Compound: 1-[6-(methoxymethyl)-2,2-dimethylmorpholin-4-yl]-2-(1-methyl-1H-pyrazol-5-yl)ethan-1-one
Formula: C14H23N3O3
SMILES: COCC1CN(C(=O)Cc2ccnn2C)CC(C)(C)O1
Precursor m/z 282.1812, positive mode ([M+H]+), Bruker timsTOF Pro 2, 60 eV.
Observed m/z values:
+++ [>30%]: 95.0613
++ [5-30%]: 84.0814,123.0563
+ [<5%]: 68.0504
Ion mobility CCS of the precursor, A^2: 173.1
